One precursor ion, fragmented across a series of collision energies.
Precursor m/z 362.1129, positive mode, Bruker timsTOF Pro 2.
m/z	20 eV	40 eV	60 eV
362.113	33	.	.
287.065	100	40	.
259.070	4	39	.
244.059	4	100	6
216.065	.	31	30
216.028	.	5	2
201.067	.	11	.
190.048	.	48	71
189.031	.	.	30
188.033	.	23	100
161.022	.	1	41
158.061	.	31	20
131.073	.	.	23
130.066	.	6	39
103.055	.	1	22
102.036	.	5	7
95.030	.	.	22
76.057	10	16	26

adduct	[M+H]+
formula	C15H15F4N3O3
smiles	O=C(NC1CCN(c2cccc(OC(F)(F)F)c2)C1=O)N1CC(F)C1
name	3-fluoro-N-{2-oxo-1-[3-(trifluoromethoxy)phenyl]pyrrolidin-3-yl}azetidine-1-carboxamide
